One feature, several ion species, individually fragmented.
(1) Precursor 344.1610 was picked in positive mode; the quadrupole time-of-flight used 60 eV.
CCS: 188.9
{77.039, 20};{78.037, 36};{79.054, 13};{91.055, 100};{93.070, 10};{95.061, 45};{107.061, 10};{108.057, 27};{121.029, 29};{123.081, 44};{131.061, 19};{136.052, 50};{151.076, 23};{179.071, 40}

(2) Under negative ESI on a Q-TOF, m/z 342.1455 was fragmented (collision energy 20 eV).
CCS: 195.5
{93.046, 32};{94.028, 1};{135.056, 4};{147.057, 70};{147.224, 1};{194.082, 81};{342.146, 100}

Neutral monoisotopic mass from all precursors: 343.1537 from 344.1610 as [M+H]+; 343.1528 from 342.1455 as [M-H]-.
Assigned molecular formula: C18H21N3O4
Fragment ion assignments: from the [M-H]- precursor, 194.082 C10H12NO3-; 147.057 C8H7N2O-; 135.056 C7H7N2O-; 93.046 C5H5N2-
Structure, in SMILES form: COc1cc(C(=O)NCCC(=O)Nc2ccccn2)cc(OC)c1C
